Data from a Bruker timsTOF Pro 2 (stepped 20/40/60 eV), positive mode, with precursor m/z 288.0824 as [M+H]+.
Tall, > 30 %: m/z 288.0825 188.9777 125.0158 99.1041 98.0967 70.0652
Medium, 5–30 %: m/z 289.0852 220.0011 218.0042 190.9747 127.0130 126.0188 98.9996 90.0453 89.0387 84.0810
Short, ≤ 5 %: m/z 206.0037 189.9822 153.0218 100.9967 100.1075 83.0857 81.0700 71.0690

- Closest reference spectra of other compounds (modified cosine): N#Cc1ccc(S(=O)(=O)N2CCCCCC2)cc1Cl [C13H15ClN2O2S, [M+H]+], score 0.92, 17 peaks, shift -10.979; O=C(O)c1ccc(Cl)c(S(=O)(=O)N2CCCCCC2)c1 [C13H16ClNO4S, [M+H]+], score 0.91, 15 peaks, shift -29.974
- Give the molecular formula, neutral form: C13H18ClNO2S
- Main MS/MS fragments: 125.0158 C7H6Cl+; 98.0967 C6H12N+; 70.0652 C4H8N+
- Functional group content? sulfonamide; benzene ring; aryl chloride
- Structure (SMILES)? Cc1cc(S(=O)(=O)N2CCCCCC2)ccc1Cl
